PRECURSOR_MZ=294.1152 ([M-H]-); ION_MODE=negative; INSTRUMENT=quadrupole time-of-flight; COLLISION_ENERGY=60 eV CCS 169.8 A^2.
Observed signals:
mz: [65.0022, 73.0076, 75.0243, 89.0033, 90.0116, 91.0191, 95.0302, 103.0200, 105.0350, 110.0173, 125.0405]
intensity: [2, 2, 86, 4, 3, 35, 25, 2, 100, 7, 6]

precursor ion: C15H17FNO4-
formula: C15H18FNO4
smiles: COc1cccc(C(=O)N(CC(C)C(=O)O)C2CC2)c1F
